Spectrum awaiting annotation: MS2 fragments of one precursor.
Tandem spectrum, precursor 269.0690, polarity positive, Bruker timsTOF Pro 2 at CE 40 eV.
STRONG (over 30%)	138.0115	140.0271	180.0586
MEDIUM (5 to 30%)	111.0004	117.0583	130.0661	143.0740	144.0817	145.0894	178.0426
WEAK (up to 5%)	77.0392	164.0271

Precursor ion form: [M+H]+
Empirical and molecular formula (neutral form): C12H13ClN2O3
Please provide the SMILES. O=C(O)C(=O)NC1CCN(c2ccccc2Cl)C1
